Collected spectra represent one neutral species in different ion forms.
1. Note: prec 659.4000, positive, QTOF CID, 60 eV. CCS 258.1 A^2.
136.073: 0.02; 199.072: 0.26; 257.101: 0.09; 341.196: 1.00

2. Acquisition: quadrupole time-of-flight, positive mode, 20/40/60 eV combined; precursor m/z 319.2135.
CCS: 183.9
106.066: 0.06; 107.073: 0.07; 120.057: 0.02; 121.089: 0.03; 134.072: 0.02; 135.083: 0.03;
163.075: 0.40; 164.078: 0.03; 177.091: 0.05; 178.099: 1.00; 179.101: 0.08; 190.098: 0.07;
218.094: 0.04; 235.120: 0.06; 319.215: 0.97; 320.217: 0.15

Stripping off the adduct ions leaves 318.2054 from 659.4000 as [2M+Na]+; 318.2062 from 319.2135 as [M+H]+.
Which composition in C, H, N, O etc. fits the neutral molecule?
C17H26N4O2
Write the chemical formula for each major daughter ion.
from the [M+H]+ precursor, 235.120 C11H15N4O2+; 190.098 C10H12N3O+; 178.099 C9H12N3O+; 107.073 C7H9N+; 106.066 C7H8N+
Please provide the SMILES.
CCC(C)(CC)NC(=O)COc1nn(C)c2nc(C)cc(C)c12
